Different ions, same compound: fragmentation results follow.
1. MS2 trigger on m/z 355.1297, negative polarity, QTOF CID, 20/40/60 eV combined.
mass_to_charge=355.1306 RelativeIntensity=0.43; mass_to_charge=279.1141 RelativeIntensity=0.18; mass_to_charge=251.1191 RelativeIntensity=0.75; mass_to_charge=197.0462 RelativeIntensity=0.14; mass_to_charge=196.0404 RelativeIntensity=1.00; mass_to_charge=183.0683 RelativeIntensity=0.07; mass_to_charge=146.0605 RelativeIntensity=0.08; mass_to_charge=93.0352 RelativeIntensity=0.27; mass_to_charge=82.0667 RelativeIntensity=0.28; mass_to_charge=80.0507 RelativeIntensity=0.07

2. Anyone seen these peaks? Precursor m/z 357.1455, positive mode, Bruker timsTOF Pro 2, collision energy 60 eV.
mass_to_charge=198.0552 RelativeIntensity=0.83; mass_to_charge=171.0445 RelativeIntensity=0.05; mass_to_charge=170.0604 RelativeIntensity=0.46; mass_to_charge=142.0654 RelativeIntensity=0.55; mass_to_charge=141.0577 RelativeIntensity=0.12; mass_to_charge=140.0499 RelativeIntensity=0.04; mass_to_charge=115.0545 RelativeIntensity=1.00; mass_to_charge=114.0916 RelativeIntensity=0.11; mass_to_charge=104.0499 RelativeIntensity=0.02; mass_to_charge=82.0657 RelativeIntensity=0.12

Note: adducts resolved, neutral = 356.1370 from 355.1297 as [M-H]-; 356.1382 from 357.1455 as [M+H]+.
Question: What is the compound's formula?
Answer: C19H20N2O5
Question: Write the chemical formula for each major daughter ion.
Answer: from the [M+H]+ precursor, 198.0552 C12H8NO2+; 170.0604 C11H8NO+; 142.0654 C10H8N+; 141.0577 C10H7N+; 82.0657 C5H8N+
Question: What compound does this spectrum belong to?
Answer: 2-(methoxymethyl)-1-(3-phenoxypyridine-2-carbonyl)pyrrolidine-2-carboxylic acid
Question: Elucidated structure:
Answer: COCC1(C(=O)O)CCCN1C(=O)c1ncccc1Oc1ccccc1
